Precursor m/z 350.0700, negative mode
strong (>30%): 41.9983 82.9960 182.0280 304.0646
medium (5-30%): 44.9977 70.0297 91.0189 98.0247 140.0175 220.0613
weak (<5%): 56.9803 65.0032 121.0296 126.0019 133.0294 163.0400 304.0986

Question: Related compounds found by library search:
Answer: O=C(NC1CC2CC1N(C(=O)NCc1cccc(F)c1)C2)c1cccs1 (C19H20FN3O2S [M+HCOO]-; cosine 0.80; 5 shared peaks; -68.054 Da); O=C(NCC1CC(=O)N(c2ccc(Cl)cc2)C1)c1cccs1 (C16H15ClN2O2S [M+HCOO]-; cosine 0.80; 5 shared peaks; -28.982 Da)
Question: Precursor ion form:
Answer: [M+HCOO]-
Question: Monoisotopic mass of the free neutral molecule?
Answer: 305.0722
Question: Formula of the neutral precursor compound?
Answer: C15H15NO4S
Question: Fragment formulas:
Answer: 304.0646 C15H14NO4S-, 82.9960 C4H3S-, 41.9983 CNO-
Question: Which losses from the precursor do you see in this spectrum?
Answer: CH2O2 (formic acid from the adduct) to 304.0646
Question: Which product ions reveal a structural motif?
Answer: 41.9983 = cyanate
Question: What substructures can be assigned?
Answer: amide, alcohol, benzene ring, thiophene
Question: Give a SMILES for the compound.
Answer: CC(O)(CNC(=O)c1cccs1)c1ccc2c(c1)OCO2
Question: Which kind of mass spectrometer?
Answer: Orbitrap ID-X, MSn scans merged into one pseudo-MS2
Question: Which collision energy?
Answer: NCE 15/20/40/60 merged
